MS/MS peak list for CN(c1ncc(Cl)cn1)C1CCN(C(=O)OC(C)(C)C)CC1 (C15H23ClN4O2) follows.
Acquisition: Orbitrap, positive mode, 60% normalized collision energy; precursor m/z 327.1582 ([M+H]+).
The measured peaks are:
strong (>30%): 56.049 [C3H6N+] 84.080 [C5H10N+] 144.032 [C5H7ClN3+]
medium (5-30%): 55.054 [C4H7+] 57.070 [C4H9+] 67.054 [C5H7+] 128.070 [C6H10NO2+]
weak (<5%): 42.034 [C2H4N+] 142.016 [C5H5ClN3+]
